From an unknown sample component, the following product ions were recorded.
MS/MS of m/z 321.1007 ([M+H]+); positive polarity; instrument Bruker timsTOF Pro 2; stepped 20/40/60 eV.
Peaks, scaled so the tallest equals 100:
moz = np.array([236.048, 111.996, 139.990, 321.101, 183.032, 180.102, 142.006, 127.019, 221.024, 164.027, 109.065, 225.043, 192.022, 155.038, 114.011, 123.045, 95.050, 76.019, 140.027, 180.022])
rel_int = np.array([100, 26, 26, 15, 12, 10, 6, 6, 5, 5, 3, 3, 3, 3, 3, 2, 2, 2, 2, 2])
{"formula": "C16H17ClN2O3", "smiles": "CCc1ccc(C2COCCN2C(=O)c2cncc(Cl)c2)o1"}
